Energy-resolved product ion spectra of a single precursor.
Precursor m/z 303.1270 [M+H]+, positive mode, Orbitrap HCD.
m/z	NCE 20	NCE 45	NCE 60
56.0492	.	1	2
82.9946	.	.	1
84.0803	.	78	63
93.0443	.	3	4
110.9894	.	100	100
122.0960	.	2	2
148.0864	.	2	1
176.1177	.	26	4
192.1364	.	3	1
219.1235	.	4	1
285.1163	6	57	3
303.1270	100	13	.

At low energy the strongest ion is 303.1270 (C15H19N4OS+), but at high energy 110.9894 (C5H3OS+) outgrows it.
1. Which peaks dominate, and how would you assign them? 285.1163 C15H17N4S+, 176.1177 C10H14N3+, 110.9894 C5H3OS+, 84.0803 C5H10N+
2. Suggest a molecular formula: C15H18N4OS
3. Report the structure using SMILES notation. O=C(NCc1nccc(N2CCCCC2)n1)c1cccs1
